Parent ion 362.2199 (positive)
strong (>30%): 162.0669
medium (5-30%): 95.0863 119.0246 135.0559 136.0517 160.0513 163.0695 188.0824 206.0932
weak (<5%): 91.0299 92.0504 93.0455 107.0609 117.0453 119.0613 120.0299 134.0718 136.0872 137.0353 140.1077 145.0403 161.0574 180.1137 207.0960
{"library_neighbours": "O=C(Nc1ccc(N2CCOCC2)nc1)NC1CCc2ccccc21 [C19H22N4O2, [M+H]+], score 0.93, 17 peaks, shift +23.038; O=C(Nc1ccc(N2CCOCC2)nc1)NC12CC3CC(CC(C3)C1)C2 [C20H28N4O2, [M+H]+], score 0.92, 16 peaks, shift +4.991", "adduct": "[M+H]+", "candidate_formulas": "C13H30F3N5OS (+0.9 ppm), C18H27N5O3 (+3.4 ppm), C12H28N9O2P (+6.3 ppm), C13H27F4N5O2 (+7.0 ppm); 25 CHNOPSFCl formulas within 10 ppm", "formula": "C18H27N5O3", "precursor_ion": "C18H28N5O3+", "groups": "amide; urea; pyridine; morpholine", "name": "2-({[6-(morpholin-4-yl)pyridin-3-yl]carbamoyl}amino)cycloheptane-1-carboxamide", "smiles": "C(N)(=O)C1CCCCCC1NC(=O)Nc1ccc(N2CCOCC2)nc1", "instrument": "Bruker timsTOF Pro 2", "collision_energy": "60 eV", "ccs": "196.2"}
